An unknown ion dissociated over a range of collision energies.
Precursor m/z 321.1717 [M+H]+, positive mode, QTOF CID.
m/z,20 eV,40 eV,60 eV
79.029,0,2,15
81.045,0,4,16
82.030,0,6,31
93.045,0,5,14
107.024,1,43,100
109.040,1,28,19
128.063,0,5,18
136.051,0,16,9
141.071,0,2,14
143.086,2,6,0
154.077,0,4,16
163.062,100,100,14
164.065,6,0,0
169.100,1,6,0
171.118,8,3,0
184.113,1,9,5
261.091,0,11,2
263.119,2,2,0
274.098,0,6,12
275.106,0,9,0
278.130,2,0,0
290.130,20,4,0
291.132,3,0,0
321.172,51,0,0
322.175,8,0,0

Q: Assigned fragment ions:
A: 290.130 C18H16N3O+; 274.098 C17H12N3O+; 261.091 C16H11N3O+; 163.062 C7H7N4O+; 154.077 C12H10+; 141.071 C11H9+; 136.051 C6H6N3O+; 128.063 C10H8+
Q: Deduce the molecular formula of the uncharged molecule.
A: C19H20N4O
Q: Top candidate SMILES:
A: CCc1ccc(C2=CCN(c3ncnc4onc(C)c34)CC2)cc1
